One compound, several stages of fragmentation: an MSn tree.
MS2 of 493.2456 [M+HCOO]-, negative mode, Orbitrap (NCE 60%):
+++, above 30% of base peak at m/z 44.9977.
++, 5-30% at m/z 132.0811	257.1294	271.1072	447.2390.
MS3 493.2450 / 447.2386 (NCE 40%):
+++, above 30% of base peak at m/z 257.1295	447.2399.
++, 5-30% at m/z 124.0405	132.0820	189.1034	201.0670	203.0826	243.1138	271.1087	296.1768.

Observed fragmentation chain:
C27H33N4O5-, minus CH2O2 gives C26H31N4O3-
FORMULA: C26H32N4O3
NAME: 2-METHYL-N-(3-{4-[4-(3-METHYLPHENYL)PIPERAZINE-1-CARBONYL]-2-OXOPYRROLIDIN-1-YL}PHENYL)PROPANAMIDE
SMILES: Cc1cccc(N2CCN(C(=O)C3CC(=O)N(c4cccc(NC(=O)C(C)C)c4)C3)CC2)c1
